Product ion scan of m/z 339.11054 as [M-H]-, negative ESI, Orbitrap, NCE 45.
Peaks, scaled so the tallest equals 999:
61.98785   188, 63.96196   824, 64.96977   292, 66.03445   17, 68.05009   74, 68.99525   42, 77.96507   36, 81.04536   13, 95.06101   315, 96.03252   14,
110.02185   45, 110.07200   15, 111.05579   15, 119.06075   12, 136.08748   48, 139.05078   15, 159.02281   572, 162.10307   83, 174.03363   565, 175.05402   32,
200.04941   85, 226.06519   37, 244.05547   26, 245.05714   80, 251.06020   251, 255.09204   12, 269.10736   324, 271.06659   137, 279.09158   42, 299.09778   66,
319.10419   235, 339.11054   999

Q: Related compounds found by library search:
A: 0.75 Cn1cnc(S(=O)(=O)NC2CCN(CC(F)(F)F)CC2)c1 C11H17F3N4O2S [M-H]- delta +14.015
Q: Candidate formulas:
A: C12H19F3N4O2S (-0.8 ppm), C11H22Cl2N6O2 (-0.9 ppm), C9H18ClFN8O3 (+1.1 ppm); 34 CHNOPSFCl formulas within 5 ppm
Q: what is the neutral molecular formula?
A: C12H19F3N4O2S
Q: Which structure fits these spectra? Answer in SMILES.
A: Cc1cnn(C)c1S(=O)(=O)NC1CCN(CC(F)(F)F)CC1
